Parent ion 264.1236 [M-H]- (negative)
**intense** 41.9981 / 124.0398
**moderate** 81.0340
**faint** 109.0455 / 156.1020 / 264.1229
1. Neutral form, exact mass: 265.1314
2. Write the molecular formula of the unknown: C14H19NO4
3. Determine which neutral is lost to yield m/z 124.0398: C8H12O2
4. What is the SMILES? Cc1occc1C(=O)NC1CCCCCC1C(=O)O
5. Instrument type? Orbitrap ID-X
6. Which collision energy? NCE 45
